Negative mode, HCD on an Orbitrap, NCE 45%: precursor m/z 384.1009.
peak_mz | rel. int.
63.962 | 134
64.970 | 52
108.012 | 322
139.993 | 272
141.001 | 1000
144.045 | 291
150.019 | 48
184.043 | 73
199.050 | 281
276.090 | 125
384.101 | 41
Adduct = [M-H]-
Formula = C19H19N3O4S
Precursor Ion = C19H18N3O4S-
Rdbe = 12
Smiles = CN(C)S(=O)(=O)c1ccc(C(=O)NCc2ccnc(-c3ccco3)c2)cc1
